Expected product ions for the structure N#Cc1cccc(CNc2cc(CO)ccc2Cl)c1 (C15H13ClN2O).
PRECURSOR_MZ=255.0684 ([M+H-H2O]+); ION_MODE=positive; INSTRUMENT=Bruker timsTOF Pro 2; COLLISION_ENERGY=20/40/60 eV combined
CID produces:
#m/z (Th), Int., label
89.038, 95, C7H5+
116.050, 89, C8H6N+
165.070, 189, 
175.056, 92, 
177.058, 135, C13H7N+
190.065, 208, C14H8N+
191.074, 110, C14H9N+
192.081, 88, C14H10N+
201.056, 86, C15H7N+
202.065, 229, C15H8N+
203.073, 221, C15H9N+
205.077, 308, C14H9N2+
218.085, 462, C15H10N2+
219.092, 1000, C15H11N2+
220.098, 519, C15H12N2+
255.069, 711, C15H12ClN2+
